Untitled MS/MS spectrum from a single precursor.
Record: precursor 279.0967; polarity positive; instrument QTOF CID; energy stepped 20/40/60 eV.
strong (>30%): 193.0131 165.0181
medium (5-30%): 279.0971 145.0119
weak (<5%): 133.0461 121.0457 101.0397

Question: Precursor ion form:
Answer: [M+H]+
Question: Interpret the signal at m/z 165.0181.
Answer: C9H6FS+
Question: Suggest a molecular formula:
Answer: C14H15FN2OS
Question: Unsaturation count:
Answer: 8
Question: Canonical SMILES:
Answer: Cc1c(C(=O)N2CCC(N)C2)sc2cccc(F)c12
